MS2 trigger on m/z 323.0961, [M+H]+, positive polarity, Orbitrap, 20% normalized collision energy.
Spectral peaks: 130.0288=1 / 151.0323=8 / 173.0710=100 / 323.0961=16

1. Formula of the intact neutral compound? C17H14N4OS
